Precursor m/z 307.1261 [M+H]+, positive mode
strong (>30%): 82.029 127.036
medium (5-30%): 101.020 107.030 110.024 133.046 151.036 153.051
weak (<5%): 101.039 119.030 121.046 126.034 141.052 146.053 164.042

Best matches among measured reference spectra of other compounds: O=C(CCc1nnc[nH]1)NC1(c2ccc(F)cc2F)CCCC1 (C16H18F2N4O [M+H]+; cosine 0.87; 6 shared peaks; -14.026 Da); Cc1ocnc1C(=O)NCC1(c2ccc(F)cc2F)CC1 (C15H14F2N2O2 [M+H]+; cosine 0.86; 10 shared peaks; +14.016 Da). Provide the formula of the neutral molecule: C16H16F2N2O2. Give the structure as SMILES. Cc1cc(C(=O)N2CCCC(c3cc(F)ccc3F)C2)on1. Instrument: Bruker timsTOF Pro 2. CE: 60 eV. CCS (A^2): 166.7.
